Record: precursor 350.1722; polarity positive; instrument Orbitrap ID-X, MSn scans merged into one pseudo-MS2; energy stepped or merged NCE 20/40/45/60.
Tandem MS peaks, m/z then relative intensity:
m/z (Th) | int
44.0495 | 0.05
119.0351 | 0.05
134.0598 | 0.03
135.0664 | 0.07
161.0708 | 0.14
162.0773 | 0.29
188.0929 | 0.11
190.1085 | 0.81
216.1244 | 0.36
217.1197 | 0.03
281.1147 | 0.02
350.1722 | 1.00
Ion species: [M+H]+. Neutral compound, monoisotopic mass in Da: 349.1651. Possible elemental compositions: C18H19N7O (-0.5 ppm), C12H26F3N3O3S (+0.6 ppm), C15H28NO6P (-1.4 ppm); 23 CHNOPSFCl formulas within 5 ppm. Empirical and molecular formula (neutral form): C18H19N7O. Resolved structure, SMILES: CCn1cnc2c(N3CCN(c4nc5ccccc5o4)CC3)ncnc21. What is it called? 6-[4-(1,3-benzoxazol-2-yl)piperazin-1-yl]-9-ethyl-9H-purine.
